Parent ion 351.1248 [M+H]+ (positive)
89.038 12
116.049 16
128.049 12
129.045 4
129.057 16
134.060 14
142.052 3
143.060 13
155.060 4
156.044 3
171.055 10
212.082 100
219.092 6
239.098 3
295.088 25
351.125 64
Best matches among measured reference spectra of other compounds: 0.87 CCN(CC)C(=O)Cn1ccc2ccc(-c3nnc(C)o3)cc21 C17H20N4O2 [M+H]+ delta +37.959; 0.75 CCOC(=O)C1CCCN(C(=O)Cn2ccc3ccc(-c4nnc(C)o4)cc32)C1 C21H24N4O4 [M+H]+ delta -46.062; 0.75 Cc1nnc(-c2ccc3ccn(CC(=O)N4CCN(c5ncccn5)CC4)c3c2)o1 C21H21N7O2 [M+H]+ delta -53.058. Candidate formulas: C19H15FN4O2 (-1.1 ppm), C12H20F5N2O2P (-2.1 ppm), C13H20ClF5N2O (-2.6 ppm), C22H22S2 (+3.5 ppm), C16H16F2N4O3 (-4.4 ppm); 48 CHNOPSFCl formulas within 5 ppm. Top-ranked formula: C19H15FN4O2. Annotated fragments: 219.092 C15H11N2+; 212.082 C12H10N3O+; 171.055 C10H7N2O+; 155.060 C10H7N2+; 143.060 C9H7N2+; 134.060 C8H8NO+; 128.049 C9H6N+; 116.049 C8H6N+. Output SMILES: c1cccc(NC(=O)Cn2ccc3ccc(-c4nnc(C)o4)cc32)c1F. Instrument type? Orbitrap ID-X, MSn scans merged into one pseudo-MS2. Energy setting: merged NCE 20/30/40/45/60.
